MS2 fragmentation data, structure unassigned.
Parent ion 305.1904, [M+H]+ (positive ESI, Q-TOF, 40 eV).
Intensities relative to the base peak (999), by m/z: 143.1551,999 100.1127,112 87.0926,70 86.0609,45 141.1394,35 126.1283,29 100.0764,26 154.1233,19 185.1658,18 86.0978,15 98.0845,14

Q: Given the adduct [M+H]+, what is the neutral mass? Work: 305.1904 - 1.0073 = 304.1831 Da.
Formula: C14H28N2O3S, +3.5 ppm, RDBE 2 (one of 15 candidates at 10 ppm).
Candidate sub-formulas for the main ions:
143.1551 C8H19N2+, loss of C6H10O3S
141.1394 C8H17N2+, loss of C6H12O3S
100.1127 C6H14N+, loss of C8H15NO3S
87.0926 C4H11N2+, loss of C10H18O3S
86.0609 C4H8NO+, loss of C10H21NO2S
Each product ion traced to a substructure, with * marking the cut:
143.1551 *N1CCN(C)CC1C(C)C
141.1394 *N1CCN(C)CC1C(C)C
100.1127 *C(CN(*)C)C(C)C
So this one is 1-[4-methyl-2-(propan-2-yl)piperazin-1-yl]-2-(2-methylpropane-2-sulfonyl)ethan-1-one, C14H28N2O3S, with SMILES CC(C)C1CN(C)CCN1C(=O)CS(=O)(=O)C(C)(C)C.
